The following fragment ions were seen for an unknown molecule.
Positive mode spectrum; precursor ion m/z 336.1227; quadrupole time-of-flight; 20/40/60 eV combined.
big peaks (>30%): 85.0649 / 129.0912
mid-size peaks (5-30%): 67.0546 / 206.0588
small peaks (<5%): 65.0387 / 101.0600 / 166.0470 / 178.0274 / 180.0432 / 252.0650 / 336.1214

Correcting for [M+H]+, the parent compound comes out at 336.1227 - 1.0073 = 335.1154 Da.
formula_candidates=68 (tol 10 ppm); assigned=C15H17F4NO3; error=+2.9 ppm; rdbe=6
Interpreting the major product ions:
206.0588 C9H8F4N+, loss of C6H10O3
129.0912 C7H13O2+, loss of C8H5F4NO
101.0600 C5H9O2+, loss of C10H9F4NO
85.0649 C5H9O+, loss of C10H9F4NO2
67.0546 C5H7+, loss of C10H11F4NO3
Q: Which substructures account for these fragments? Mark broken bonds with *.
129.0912 *C(C)OCC1CCCO1
101.0600 *OCC1CCCO1
85.0649 *CC1CCCO1
Taken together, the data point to N-[2-fluoro-5-(trifluoromethyl)phenyl]-2-[(oxolan-2-yl)methoxy]propanamide (C15H17F4NO3; C1(COC(C)C(=O)Nc2cc(C(F)(F)F)ccc2F)CCCO1).
